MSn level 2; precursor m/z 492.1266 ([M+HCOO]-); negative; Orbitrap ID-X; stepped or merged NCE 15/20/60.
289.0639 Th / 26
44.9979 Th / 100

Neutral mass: 447.1286. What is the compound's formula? C21H25N3O4S2. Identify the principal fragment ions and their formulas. 289.0639 C14H13N2O3S-. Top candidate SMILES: CCOc1ccc(-n2c(SCC(=O)NCC3CCCO3)nc3c(c2=O)SCC3)cc1.
